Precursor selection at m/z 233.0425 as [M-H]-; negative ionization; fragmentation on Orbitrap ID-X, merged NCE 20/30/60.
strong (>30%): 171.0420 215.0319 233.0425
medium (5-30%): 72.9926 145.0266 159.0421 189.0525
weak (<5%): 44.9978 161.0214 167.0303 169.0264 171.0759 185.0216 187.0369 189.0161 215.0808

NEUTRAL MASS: 234.0504
PRECURSOR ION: C10H8F3O3-
FORMULA: C10H9F3O3
RDBE: 5
SMILES: O=C(O)C(O)Cc1cccc(C(F)(F)F)c1
